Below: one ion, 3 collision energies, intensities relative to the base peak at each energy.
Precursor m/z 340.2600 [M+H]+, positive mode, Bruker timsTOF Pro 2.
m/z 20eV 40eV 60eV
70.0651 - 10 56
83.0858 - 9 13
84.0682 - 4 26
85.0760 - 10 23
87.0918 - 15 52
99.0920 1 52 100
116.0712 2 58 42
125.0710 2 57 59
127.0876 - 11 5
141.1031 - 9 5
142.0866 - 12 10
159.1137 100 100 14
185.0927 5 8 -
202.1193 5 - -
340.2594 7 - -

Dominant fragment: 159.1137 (C7H15N2O2+) at low energy, 99.0920 (C5H11N2+) at high energy.
FORMULA: C18H33N3O3
SMILES: CCC1(CC)CCC(NC(=O)N2CCN(C(=O)COC)CC2)CC1
